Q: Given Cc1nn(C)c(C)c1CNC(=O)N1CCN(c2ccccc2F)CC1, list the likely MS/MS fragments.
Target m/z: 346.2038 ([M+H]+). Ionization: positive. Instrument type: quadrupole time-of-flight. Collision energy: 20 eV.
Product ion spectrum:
111.092 : 100 <C6H11N2+>; 123.092 : 44 <C7H11N2+>; 181.114 : 24 <C10H14FN2+>; 166.098 : 9 <C8H12N3O+>; 207.093 : 5 <C11H12FN2O+>; 346.205 : 2 <C18H25FN5O+>
